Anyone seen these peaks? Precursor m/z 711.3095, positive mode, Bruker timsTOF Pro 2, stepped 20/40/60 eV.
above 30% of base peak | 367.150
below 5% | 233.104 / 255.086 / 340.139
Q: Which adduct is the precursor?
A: [2M+Na]+
Q: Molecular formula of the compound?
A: C16H20N6O3
Q: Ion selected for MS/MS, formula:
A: C32H40N12NaO6+
Q: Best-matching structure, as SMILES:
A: CC(C)c1nc(C2CCCN2c2c(C#N)c(=O)n(C)c(=O)n2C)no1
